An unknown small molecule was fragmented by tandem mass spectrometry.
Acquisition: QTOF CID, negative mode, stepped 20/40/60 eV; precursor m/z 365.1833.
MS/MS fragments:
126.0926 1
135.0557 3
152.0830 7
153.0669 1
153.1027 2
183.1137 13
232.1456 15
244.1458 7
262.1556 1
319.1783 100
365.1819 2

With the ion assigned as [M+HCOO]-, the free molecule has mass 365.1833 - 44.9982 = 320.1851.
Of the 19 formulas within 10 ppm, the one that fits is C16H24N4O3 (+0.8 ppm, RDBE 7).
Interpretation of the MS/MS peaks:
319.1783 C16H23N4O3-, loss of formic acid from the adduct (CH2O2)
244.1458 C14H18N3O-, loss of C3H7NO4
232.1456 C13H18N3O-, loss of C4H7NO4
183.1137 C9H15N2O2-, loss of C8H10N2O3
152.0830 C7H10N3O-, loss of C10H15NO4
Each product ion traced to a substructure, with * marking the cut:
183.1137 *N1CC2COCCC2(C(=O)NC)C1
152.0830 *N(*)C(=O)CCc1cncn1C
What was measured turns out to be O=C(CCc1cncn1C)N1CC2COCCC2(C(=O)NC)C1, i.e. C16H24N4O3.
